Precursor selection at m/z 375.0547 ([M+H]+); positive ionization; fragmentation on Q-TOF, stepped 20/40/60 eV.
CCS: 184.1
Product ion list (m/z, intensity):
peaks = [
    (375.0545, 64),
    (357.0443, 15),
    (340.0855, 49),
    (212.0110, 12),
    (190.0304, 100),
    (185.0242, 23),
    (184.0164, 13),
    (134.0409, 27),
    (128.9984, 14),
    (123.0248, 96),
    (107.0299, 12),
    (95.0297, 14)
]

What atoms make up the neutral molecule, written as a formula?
C18H12ClFN2O4
Which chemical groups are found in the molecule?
amide, benzene ring, aryl fluoride, aryl chloride
Can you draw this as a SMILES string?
c1ccc(F)c(-c2cc(C(=O)Nc3cc4c(cc3Cl)OCCO4)no2)c1
